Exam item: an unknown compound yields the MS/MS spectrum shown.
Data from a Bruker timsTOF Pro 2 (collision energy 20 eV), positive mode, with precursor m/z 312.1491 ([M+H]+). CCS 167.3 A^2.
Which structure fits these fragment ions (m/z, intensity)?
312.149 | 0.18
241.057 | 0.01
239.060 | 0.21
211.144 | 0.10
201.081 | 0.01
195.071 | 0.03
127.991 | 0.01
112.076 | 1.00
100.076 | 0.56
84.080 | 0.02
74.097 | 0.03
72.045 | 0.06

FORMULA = C13H21N5O2S
SMILES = O=C(Nc1nncs1)C1CCN(C(=O)N(CC)CC)CC1
